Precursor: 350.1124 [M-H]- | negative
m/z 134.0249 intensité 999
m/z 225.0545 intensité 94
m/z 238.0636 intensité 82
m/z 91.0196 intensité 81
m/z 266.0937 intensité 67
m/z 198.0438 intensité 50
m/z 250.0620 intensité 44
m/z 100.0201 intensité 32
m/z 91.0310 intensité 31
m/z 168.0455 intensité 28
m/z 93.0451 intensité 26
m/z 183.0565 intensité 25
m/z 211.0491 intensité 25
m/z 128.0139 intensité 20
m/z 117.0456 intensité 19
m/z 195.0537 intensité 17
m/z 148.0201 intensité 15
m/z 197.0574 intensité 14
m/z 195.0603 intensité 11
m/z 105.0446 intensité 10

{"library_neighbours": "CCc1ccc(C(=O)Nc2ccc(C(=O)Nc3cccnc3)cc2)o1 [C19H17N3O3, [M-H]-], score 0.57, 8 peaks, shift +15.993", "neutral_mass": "351.1195", "formula": "C17H16F3N3O2", "smiles": "O=C(Nc1cccc(OCC(F)(F)F)c1)c1ccc(NC2CC2)nc1", "name": "6-(cyclopropylamino)-N-[3-(2,2,2-trifluoroethoxy)phenyl]pyridine-3-carboxamide", "instrument": "Bruker timsTOF Pro 2", "collision_energy": "60 eV", "ccs": "188.6"}
